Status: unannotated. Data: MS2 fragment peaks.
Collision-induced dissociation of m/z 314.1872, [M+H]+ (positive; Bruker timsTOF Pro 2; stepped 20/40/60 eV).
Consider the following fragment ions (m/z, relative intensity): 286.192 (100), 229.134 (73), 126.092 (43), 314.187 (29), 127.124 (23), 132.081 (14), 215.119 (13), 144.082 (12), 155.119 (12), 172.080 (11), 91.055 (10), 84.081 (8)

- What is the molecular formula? C18H23N3O2
- Give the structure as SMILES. Cc1ccc(-c2cc(CN3CCN(C)C(=O)C3(C)C)on2)cc1
